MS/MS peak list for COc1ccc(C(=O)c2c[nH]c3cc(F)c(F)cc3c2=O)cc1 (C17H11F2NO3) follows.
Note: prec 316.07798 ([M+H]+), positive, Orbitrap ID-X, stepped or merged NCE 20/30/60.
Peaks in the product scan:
strong (>30%): 226.03096
medium (5-30%): 152.03058 [C8H4F2N+] 164.03062 [C9H4F2N+] 180.02558 [C9H4F2NO+] 208.02070 [C10H4F2NO2+] 316.07790 [C17H12F2NO3+]
weak (<5%): 125.01969
